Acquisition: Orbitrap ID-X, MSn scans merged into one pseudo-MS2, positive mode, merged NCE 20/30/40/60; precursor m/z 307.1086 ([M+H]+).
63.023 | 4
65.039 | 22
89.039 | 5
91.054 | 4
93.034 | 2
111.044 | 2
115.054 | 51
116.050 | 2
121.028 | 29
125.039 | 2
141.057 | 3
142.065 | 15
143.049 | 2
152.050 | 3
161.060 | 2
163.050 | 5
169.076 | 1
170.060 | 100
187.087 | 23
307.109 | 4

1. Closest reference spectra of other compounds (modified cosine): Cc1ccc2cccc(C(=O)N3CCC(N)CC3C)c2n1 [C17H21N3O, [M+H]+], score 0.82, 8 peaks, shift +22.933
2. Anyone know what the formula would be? C18H14N2O3
3. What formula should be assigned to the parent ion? C18H15N2O3+
4. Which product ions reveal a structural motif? 91.054 = benzyl/tropylium
5. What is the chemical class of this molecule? Naphthols and derivatives
6. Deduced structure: O=C(NN=Cc1c(O)ccc2ccccc12)c1ccccc1O
7. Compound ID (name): HNASH
